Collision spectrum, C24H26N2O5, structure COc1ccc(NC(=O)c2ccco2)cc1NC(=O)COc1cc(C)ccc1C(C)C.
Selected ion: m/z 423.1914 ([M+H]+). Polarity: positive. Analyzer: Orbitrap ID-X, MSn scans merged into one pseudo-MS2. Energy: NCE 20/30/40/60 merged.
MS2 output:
177.0659=100 C9H9N2O2+
134.0474=49 C7H6N2O+
106.0525=43 C6H6N2+
162.0423=38 C8H6N2O2+
245.0921=32 C13H13N2O3+
217.0973=26 C12H13N2O2+
95.0126=21 C5H3O2+
79.0416=16
135.0803=16 C9H11O+
105.0447=15 C6H5N2+
233.0922=13 C12H13N2O3+
381.1441=13 C21H21N2O5+
163.1117=11 C11H15O+
105.0697=10 C8H9+
202.0738=9 C11H10N2O2+
423.1911=8 C24H27N2O5+
